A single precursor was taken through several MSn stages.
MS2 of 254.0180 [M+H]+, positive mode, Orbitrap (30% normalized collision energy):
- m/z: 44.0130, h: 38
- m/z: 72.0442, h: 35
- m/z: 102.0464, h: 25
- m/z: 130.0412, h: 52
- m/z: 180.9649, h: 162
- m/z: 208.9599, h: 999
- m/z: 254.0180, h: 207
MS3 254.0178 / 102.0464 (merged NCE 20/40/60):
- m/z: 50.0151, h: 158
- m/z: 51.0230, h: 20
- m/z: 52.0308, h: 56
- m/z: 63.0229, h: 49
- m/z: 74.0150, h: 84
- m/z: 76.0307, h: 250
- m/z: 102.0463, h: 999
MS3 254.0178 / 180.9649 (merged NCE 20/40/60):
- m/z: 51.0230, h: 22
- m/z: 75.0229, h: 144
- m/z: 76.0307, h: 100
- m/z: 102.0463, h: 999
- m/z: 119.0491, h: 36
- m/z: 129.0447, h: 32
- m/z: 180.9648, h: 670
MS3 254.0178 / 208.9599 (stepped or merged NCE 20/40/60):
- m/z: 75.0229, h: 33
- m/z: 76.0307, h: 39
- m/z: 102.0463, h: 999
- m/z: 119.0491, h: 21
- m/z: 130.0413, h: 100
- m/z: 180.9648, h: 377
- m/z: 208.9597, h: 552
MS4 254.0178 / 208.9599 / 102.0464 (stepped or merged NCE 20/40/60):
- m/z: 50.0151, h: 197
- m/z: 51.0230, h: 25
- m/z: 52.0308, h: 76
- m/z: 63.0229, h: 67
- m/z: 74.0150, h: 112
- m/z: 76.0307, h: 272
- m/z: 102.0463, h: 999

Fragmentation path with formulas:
C11H13BrNO+, minus C3H7BrNO gives C8H6+
C11H13BrNO+, minus C3H7NO gives C8H6Br+
C11H13BrNO+, minus C2H7N gives C9H6BrO+, minus CBrO gives C8H6+
formula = C11H12BrNO
class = Cinnamic acids and derivatives / Cinnamic acid amides
smiles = CCNC(=O)C=Cc1cccc(Br)c1
name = Cinromide
